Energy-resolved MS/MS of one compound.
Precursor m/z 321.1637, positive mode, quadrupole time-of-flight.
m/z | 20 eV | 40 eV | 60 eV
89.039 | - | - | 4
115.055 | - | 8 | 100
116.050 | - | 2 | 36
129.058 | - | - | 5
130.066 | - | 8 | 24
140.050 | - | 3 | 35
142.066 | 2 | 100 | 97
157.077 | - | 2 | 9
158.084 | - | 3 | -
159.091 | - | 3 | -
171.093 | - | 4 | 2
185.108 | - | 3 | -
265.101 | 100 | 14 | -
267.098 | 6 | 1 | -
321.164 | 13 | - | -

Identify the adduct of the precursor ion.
[M+H]+
Formula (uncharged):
C17H24N2O2S
Output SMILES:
CC(C)(C)N(CCS(C)(=O)=O)Cc1ccc2ccccc2n1
